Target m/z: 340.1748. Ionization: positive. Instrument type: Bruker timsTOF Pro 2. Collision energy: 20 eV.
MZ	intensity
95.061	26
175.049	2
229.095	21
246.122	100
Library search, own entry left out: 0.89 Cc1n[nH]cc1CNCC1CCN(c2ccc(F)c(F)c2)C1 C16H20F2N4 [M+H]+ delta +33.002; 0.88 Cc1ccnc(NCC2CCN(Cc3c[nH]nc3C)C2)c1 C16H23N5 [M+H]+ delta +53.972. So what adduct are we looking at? [M+H]+. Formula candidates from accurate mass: C16H20F3N5 (+1.3 ppm), C18H21N5O2 (-5.9 ppm), C11H23F2N7OS (+6.6 ppm), C8H21F4N7O3 (+9.8 ppm); 34 CHNOPSFCl formulas within 10 ppm. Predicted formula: C16H20F3N5. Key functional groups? secondary amine; pyridine; piperidine; pyrazole; trifluoromethyl. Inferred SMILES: Cc1n[nH]cc1CNC1CCN(c2ccc(C(F)(F)F)cn2)CC1.
